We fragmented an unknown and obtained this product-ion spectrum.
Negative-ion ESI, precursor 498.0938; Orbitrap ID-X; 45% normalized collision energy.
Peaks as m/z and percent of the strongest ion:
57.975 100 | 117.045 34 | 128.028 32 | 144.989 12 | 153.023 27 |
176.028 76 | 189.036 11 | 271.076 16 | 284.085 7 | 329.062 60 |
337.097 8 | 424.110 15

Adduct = [M-H]-
Formula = C22H22ClN7OS2
Groups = amide; aniline nitrogen; thioether; benzene ring; aryl chloride
Smiles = CCc1nnc(NC(=O)CSc2nnc(CNc3ccc(C)c(Cl)c3)n2-c2ccccc2)s1
